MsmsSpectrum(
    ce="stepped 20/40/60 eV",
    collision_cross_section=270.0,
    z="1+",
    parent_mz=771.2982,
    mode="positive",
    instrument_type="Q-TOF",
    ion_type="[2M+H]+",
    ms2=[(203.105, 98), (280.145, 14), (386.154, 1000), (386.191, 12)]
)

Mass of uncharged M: 385.1460. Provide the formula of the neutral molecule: C20H23N3O3S. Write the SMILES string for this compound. CC(C)c1ccccc1S(=O)(=O)Nc1ccc2[nH]c(C3CCCO3)nc2c1.
